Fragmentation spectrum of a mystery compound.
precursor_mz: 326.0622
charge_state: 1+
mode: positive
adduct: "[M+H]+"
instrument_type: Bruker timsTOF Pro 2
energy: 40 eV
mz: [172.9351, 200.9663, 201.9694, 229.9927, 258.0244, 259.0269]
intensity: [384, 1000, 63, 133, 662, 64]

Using [M+H]+, the arithmetic 326.0622 - 1.0073 gives 325.0549 Da for M.
Allowing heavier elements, C12H16BrN5O fits at +3.4 ppm (RDBE 7).
Assign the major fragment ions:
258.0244 C9H13BrN3O+, loss of C3H4N2
229.9927 C7H9BrN3O+, loss of C5H8N2
200.9663 C6H6BrN2O+, loss of C6H11N3
172.9351 C4H2BrN2O+, loss of C8H15N3
Substructure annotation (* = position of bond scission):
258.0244 *CCN(C)C(=O)c1nn(CC)cc1Br
229.9927 *N(C)C(=O)c1nn(CC)cc1Br
200.9663 *C(=O)c1nn(CC)cc1Br
172.9351 *C(=O)c1nn(*)cc1Br
With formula C12H16BrN5O, the structure that explains the spectrum is CN(CCn1cccn1)C(=O)c1nn(CC)cc1Br.
